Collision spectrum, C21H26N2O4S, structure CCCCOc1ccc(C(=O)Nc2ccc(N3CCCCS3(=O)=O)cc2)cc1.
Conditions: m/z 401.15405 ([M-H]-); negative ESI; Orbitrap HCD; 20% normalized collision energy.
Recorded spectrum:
mz:63.96178 int:60 = O2S-; mz:64.96960 int:48 = HO2S-;
mz:309.16013 int:6 = C19H21N2O2-; mz:335.17609 int:39 = C21H23N2O2-;
mz:337.19165 int:40 = C21H25N2O2-; mz:365.13254 int:3;
mz:401.15405 int:100 = C21H25N2O4S-
